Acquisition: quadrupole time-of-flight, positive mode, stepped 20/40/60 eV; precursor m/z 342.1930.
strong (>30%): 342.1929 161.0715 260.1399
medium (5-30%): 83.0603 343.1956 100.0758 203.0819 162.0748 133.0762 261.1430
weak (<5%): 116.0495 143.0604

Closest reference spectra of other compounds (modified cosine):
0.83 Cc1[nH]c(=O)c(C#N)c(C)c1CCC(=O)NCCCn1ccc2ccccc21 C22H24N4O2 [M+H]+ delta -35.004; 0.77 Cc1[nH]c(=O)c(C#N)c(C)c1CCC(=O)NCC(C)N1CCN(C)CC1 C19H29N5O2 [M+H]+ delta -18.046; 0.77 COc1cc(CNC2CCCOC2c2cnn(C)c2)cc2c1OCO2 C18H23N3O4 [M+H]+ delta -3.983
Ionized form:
[M+H]+
Monoisotopic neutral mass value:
341.1852
Which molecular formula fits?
C18H23N5O2
Structure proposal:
Cc1[nH]c(=O)c(C#N)c(C)c1CCC(=O)NCCCn1ccnc1C
